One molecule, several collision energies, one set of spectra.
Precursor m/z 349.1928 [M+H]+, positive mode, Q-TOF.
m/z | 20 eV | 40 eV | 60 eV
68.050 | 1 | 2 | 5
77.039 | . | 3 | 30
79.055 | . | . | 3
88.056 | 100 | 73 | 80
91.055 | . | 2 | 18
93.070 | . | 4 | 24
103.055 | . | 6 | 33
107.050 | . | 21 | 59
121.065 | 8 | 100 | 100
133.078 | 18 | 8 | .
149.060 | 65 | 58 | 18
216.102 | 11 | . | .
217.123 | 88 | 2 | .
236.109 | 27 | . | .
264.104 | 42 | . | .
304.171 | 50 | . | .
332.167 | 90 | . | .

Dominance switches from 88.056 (C4H7FN+) to 121.065 (C8H9O+) across the collision energy range.
{"fragments": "332.167 C19H23FNO3+; 304.171 C18H23FNO2+; 264.104 C14H15FNO3+; 236.109 C13H15FNO2+; 216.102 C13H14NO2+; 133.078 C5H10FN2O+; 121.065 C8H9O+; 107.050 C7H7O+", "formula": "C19H25FN2O3", "smiles": "NC(=O)C1CC(F)CN1C(=O)CCc1cccc(OC2CCCC2)c1"}
